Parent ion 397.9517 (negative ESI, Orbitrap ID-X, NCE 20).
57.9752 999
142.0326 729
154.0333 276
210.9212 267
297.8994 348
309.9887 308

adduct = [M-H]-
formula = C15H14BrNO3S2
smiles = CC(C)C(C(=O)O)N1C(=O)C(=Cc2ccc(Br)cc2)SC1=S
name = BH3I-1
